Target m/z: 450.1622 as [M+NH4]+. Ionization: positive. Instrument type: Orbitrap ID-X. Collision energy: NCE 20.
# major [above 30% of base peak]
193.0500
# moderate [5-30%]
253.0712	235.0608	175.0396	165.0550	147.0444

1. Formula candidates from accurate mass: C12H17F5N8O4 (-2.1 ppm), C20H18F6N2O2 (+2.6 ppm), C18H24O12 (+3.7 ppm), C20H21FN4O4S (+3.7 ppm); 122 CHNOPSFCl formulas within 5 ppm
2. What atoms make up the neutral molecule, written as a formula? C18H24O12
3. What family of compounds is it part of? Prenol lipids / Terpene glycosides
4. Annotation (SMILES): C1=C(COC(C)=O)C2C(OC3OC(CO)C(O)C(O)C3O)OC=C(C(=O)O)C2C1O
5. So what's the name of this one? Asperulosidic acid
